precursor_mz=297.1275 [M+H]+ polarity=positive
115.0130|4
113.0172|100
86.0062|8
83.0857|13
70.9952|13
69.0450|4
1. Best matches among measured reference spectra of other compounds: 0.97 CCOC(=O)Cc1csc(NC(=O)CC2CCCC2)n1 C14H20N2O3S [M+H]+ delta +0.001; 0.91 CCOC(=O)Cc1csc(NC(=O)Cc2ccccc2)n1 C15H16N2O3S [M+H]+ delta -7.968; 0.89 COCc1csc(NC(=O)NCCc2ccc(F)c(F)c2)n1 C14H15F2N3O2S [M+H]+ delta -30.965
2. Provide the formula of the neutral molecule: C14H20N2O3S
3. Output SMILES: CCOC(=O)Cc1csc(NC(=O)C2CCCCC2)n1
4. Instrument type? Bruker timsTOF Pro 2
5. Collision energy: 60 eV
6. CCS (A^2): 174.8
